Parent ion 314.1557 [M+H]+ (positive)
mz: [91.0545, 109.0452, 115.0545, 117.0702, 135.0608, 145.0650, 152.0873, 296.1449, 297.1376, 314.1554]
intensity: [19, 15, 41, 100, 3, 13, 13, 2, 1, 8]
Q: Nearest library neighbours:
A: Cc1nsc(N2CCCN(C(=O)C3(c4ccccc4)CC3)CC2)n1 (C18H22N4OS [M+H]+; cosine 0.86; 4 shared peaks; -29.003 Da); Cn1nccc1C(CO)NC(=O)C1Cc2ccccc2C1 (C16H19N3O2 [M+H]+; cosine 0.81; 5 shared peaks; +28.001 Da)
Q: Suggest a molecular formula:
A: C19H20FNO2
Q: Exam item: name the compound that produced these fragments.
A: N-[1-(4-fluorophenyl)-3-hydroxypropan-2-yl]-1-phenylcyclopropane-1-carboxamide
Q: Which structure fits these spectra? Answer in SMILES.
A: O=C(NC(CO)Cc1ccc(F)cc1)C1(c2ccccc2)CC1
Q: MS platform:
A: Bruker timsTOF Pro 2
Q: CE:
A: stepped 20/40/60 eV
Q: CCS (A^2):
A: 169.6
